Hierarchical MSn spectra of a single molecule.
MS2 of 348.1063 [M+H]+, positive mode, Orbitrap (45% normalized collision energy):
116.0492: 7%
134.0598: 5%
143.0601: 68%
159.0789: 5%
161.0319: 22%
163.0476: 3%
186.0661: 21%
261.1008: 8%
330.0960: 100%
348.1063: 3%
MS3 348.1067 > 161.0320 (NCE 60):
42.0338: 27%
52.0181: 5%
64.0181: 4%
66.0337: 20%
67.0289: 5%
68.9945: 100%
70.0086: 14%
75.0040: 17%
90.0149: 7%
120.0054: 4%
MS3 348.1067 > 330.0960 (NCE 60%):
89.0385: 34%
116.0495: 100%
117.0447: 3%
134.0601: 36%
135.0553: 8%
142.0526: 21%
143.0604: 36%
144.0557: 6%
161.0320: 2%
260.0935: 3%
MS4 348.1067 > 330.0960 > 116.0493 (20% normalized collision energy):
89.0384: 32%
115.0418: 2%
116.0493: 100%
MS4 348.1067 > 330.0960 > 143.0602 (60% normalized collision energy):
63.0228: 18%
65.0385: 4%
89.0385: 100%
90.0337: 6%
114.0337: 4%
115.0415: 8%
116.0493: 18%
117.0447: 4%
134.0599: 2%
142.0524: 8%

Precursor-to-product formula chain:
C16H13F3N5O+ -(C10H9N3O)-> C6H4F3N2+
C16H13F3N5O+ -(H2O)-> C16H11F3N5+ -(C7H4F3N3)-> C9H7N2+
What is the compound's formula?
C16H12F3N5O
Proposed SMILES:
Cc1nc(C(=O)Nc2cccc(-c3ccn[nH]3)c2)cc(C(F)(F)F)n1
